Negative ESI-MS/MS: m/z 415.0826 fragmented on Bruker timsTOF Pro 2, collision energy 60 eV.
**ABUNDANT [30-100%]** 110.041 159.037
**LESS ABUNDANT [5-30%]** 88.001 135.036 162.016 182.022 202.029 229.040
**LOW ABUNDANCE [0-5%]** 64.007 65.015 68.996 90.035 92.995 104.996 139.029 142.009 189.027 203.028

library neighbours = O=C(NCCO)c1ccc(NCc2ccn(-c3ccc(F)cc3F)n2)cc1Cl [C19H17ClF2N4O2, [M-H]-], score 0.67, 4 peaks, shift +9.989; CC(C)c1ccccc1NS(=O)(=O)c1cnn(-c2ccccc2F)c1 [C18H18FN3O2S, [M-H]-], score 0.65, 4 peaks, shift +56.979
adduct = [M-H]-
formula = C20H12F4N4O2
fragments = 159.037 C9H4FN2-
smiles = O=C(Nc1ccc(-c2cnco2)cc1)c1cnn(-c2ccc(F)cc2)c1C(F)(F)F
